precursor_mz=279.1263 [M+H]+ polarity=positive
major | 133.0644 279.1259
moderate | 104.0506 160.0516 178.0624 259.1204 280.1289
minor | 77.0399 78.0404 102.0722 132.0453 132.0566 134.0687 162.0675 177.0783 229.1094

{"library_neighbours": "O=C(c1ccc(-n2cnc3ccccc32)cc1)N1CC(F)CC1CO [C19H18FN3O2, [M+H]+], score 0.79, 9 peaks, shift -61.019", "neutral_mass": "278.1179", "formula": "C13H15FN4O2", "name": "[(2S,4S)-4-fluoro-1-(1-methyl-1H-1,2,3-benzotriazole-6-carbonyl)pyrrolidin-2-yl]methanol", "smiles": "C1(F)CC(CO)N(C(=O)c2ccc3nnn(C)c3c2)C1", "instrument": "Bruker timsTOF Pro 2", "collision_energy": "20/40/60 eV combined", "ccs": "165.1"}
